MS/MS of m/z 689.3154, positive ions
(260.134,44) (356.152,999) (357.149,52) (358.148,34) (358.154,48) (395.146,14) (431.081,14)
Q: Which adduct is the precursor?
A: [2M+Na]+
Q: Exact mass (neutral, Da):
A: 333.1623
Q: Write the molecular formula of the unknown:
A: C16H23N5OS
Q: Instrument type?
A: Bruker timsTOF Pro 2
Q: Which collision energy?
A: stepped 20/40/60 eV
Q: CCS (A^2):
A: 242.6
